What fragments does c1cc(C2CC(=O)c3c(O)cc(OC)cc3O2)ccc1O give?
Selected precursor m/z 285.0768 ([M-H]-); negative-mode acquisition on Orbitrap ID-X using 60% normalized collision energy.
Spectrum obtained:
S (30-100%) at m/z 119.050.
M (5-30%) at m/z 65.003	89.003	93.034	97.029.
W (0-5%) at m/z 91.019	121.029	149.996.
